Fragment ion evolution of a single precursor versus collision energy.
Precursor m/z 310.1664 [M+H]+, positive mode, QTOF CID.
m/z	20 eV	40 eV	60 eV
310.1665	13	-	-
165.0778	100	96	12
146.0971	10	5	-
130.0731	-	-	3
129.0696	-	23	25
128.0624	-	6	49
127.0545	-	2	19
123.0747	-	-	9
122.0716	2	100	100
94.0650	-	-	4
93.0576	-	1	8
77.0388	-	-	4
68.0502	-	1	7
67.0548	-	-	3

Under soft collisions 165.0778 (C7H9N4O+) leads; under hard collisions 122.0716 (C6H8N3+) leads.
formula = C17H19N5O
smiles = O=C(NCc1nnc2n1CCC2)N1CC=C(c2ccccc2)C1
